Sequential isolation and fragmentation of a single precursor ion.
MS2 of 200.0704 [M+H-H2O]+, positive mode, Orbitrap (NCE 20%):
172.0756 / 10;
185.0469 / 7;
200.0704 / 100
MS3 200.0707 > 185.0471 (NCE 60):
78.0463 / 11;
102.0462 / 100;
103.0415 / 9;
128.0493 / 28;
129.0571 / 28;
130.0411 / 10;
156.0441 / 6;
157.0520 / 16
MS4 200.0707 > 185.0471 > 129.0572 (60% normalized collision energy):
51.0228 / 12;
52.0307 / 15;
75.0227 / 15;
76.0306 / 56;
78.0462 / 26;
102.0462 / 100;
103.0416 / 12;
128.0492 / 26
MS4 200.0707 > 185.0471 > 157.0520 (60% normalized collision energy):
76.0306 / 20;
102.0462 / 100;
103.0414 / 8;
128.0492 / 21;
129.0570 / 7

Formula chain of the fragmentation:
C12H10NO2+ -(CH3)-> C11H7NO2+ -(C2O2)-> C9H7N+
C12H10NO2+ -(CH3)-> C11H7NO2+ -(CO)-> C10H7NO+
FORMULA: C12H11NO3
SMILES: COc1cccc(-c2c[nH]cc2C(=O)O)c1
